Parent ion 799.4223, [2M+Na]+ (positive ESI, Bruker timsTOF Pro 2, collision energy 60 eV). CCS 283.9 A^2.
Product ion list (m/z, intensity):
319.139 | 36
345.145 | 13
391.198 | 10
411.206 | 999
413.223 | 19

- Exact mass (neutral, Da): 388.2162
- Top-ranked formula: C22H29FN2O3
